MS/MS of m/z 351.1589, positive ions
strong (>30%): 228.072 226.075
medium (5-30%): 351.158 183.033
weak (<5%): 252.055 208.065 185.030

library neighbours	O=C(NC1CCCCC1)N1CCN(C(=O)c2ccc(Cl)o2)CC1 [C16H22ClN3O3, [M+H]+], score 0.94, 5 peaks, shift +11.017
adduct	[M+H]+
neutral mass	350.1510
formula	C17H23ClN4O2
precursor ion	C17H24ClN4O2+
fragments	226.075 C10H13ClN3O+, 183.033 C8H8ClN2O+
groups	amide, urea, pyridine, piperazine, aryl chloride
smiles	C(=O)(NC1CCCCC1)N1CCN(C(=O)c2cc(Cl)ccn2)CC1
name	4-(4-chloropyridine-2-carbonyl)-N-cyclohexylpiperazine-1-carboxamide
instrument	Bruker timsTOF Pro 2
collision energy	20 eV
ccs	182.5
